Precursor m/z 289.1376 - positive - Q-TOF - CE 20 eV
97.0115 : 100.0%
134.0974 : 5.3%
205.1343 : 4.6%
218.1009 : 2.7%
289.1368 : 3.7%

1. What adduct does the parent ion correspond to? [M+H]+
2. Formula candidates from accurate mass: C12H23ClF2O3 (-0.2 ppm), C16H20N2OS (+2.4 ppm), C10H23Cl2FN4 (+6.7 ppm), C18H18F2O (-7.8 ppm); 29 CHNOPSFCl formulas within 10 ppm
3. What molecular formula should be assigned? C16H20N2OS
4. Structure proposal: CC(N)C(=O)N(CCc1ccccc1)Cc1cccs1
